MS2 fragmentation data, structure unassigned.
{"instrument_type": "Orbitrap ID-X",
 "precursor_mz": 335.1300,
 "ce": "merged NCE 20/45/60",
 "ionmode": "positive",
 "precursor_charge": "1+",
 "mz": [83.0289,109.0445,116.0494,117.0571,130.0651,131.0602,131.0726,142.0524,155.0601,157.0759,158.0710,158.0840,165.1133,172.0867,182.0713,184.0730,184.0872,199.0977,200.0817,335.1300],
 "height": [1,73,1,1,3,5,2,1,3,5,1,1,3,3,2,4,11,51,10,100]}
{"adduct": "[M+H]+", "neutral_mass": "334.1230", "precursor_ion": "C19H16FN4O+", "fragments": "199.0977 C11H11N4+, 157.0759 C10H9N2+, 131.0602 C8H7N2+, 109.0445 C7H6F+", "diagnostic_ions": "109.0445 = fluorobenzyl", "formula": "C19H15FN4O", "smiles": "Cn1nccc1-c1cccc(-c2noc(Cc3ccccc3F)n2)c1", "name": "5-[(2-FLUOROPHENYL)METHYL]-3-[3-(1-METHYL-1H-PYRAZOL-5-YL)PHENYL]-1,2,4-OXADIAZOLE"}
